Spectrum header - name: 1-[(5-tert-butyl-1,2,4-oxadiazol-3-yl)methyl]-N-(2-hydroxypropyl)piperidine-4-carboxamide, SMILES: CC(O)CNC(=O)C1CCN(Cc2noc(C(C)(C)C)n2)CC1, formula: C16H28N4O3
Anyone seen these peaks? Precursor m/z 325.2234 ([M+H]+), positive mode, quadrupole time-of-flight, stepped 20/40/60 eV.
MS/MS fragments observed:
strong (>30%): 96.0817 199.1449 325.2238
medium (5-30%): 124.0767 126.0925 138.0924 156.1029 250.1553
weak (<5%): 84.0449 94.0660 112.0766 152.1078 170.1184 181.1339
CCS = 186.4
